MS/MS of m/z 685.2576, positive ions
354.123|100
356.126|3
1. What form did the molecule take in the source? [2M+Na]+
2. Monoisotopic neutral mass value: 331.1332
3. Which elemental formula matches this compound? C17H18FN3O3
4. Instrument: Bruker timsTOF Pro 2
5. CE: 40 eV
6. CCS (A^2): 248.7
